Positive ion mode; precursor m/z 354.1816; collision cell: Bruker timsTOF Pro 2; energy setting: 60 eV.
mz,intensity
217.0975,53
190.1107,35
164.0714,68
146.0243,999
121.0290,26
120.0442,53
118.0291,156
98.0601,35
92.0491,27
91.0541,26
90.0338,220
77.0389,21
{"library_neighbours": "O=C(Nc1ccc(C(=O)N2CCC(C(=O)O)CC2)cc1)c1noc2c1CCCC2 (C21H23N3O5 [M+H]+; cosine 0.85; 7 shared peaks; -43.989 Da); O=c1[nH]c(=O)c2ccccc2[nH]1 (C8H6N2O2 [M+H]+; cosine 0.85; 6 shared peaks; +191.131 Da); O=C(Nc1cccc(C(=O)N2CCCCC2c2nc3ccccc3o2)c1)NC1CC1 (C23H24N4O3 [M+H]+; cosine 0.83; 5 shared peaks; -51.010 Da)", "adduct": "[M+H]+", "candidate_formulas": "C20H23N3O3 (+1.1 ppm), C12H24F5N3O3 (+1.5 ppm), C13H28N3O6P (+7.8 ppm), C8H20F5N9O (+9.1 ppm); 46 CHNOPSFCl formulas within 10 ppm", "formula": "C20H23N3O3", "precursor_ion": "C20H24N3O3+", "rdbe": "11", "smiles": "C1CCc2onc(C(=O)Nc3ccc(C(=O)N4CCCC4)cc3)c2CC1"}
